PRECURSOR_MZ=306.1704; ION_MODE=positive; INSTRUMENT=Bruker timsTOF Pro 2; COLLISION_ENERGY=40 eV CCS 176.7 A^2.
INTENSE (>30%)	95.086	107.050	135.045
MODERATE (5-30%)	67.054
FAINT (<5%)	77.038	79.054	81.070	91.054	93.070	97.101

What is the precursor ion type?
[M+H]+
What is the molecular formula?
C17H23NO4
Write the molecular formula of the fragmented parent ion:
C17H24NO4+
Is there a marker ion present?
77.038 = phenyl
Structure, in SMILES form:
COC(C(=O)NCc1ccc(C(=O)O)cc1)C1CCCCC1
Assigned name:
4-[(2-cyclohexyl-2-methoxyacetamido)methyl]benzoic acid
